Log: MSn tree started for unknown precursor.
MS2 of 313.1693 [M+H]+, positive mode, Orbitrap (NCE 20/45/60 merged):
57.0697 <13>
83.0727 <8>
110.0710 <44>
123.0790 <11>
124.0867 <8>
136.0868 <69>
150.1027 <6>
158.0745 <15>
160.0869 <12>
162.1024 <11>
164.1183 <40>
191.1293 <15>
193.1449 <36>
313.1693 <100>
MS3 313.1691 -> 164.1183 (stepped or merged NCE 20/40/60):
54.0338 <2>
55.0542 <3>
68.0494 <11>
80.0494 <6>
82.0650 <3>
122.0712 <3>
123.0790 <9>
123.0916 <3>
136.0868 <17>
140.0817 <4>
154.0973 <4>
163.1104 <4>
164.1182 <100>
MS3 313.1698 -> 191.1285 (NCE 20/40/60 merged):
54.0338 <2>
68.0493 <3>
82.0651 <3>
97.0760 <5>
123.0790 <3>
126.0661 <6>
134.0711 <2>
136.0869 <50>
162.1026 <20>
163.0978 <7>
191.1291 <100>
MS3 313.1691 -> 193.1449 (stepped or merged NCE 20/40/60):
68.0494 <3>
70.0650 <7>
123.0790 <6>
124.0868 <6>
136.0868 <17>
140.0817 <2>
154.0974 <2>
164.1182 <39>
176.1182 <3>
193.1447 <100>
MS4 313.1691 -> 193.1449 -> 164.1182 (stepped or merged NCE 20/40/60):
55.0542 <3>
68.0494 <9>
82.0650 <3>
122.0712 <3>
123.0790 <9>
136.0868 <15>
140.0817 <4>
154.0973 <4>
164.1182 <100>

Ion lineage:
C14H25N4O2S+ -(C5H11NO2S)-> C9H14N3+
C14H25N4O2S+ -(C4H10O2S)-> C10H15N4+
C14H25N4O2S+ -(C4H8O2S)-> C10H17N4+ -(CH3N)-> C9H14N3+
Give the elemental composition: C14H24N4O2S. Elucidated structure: c12nnc(C3CCCN(S(=O)(=O)CC(C)C)C3)n1CCC2.
